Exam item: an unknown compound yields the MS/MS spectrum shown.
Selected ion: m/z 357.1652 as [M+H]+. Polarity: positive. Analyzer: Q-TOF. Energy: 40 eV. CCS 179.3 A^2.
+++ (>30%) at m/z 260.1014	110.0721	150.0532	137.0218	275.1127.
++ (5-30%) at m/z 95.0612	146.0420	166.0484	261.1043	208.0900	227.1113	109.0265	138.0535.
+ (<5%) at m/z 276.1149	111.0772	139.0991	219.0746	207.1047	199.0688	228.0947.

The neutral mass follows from [M+H]+ as 357.1652 - 1.0073 = 356.1579 Da.
68 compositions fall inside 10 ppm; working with C15H19F3N6O (+1.9 ppm; RDBE 8).
Top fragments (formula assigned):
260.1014 C11H13F3N3O+, loss of C4H7N3
219.0746 C9H10F3N2O+, loss of C6H10N4
208.0900 C10H11FN3O+, loss of C5H9F2N3
150.0532 C6H7F3N+, loss of C9H13N5O
138.0535 C5H7F3N+, loss of C10H13N5O
109.0265 C4H4F3+, loss of C11H16N6O
Everything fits CCc1nc(CN2CCC(c3nc(C4CC4)no3)(C(F)(F)F)C2)n[nH]1, a C15H19F3N6O molecule.
Closely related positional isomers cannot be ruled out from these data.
